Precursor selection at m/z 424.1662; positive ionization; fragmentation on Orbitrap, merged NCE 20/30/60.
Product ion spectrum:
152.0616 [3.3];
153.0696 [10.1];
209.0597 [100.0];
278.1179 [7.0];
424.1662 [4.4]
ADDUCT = [M+H]+
FORMULA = C26H21N3O3
SMILES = O=C(c1ccccc1)c1ccccc1C(=O)N1CCC(Oc2cnc3ccccc3n2)C1
